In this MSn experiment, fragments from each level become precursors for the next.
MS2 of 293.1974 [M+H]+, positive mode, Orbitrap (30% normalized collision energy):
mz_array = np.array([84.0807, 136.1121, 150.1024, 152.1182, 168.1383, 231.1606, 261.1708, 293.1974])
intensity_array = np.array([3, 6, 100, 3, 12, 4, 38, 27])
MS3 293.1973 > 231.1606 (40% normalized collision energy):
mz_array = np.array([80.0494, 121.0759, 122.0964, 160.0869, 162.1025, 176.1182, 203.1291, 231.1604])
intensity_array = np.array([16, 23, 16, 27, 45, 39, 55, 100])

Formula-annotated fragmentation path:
C15H25N4O2+ -(C2H6O2)-> C13H19N4+
Formula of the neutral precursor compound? C15H24N4O2
Write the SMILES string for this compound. COC1CCCN(C2CCCN(c3cnn(C)c3)C2=O)C1
Common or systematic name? 3-methoxy-1'-(1-methyl-1H-pyrazol-4-yl)-[1,3'-bipiperidin]-2'-one
